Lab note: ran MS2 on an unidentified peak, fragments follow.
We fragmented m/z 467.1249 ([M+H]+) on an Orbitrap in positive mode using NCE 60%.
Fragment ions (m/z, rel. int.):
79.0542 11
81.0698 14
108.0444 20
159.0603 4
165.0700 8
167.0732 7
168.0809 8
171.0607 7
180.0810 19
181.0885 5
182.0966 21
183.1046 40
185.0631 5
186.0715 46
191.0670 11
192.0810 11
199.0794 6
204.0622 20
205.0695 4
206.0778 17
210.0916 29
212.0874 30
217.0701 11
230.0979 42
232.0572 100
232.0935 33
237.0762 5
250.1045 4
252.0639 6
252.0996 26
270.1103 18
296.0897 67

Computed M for [M+H]+: 467.1249 - 1.0073 = 466.1176
Mass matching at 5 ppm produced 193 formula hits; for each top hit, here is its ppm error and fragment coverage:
C20H15F5N6O2 -0.1 ppm, 100%
C22H21F3N2O4S +0.5 ppm, 100%
C25H18ClF3N4 +0.9 ppm, 100%
Both C22H21F3N2O4S and C20H15F5N6O2 annotate the same product ions, yet the formula is C22H21F3N2O4S (+0.5 ppm, RDBE 12).
Annotated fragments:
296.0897 C15H13F3NO2+, loss of C7H9NO2S
232.0935 C14H12F2N+, loss of C8H10FNO4S
232.0572 C13H8F2NO+, loss of C9H14FNO3S
230.0979 C14H13FNO+, loss of C8H9F2NO3S
210.0916 C14H12NO+, loss of C8H10F3NO3S
Substructure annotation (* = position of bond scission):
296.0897 *C(=O)c1cn(CCO)c(-c2ccccc2C(F)(F)F)c1C
Identity: Esaxerenone, C22H21F3N2O4S, structure Cc1c(C(=O)Nc2ccc(S(C)(=O)=O)cc2)cn(CCO)c1-c1ccccc1C(F)(F)F.
Class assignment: Anilides
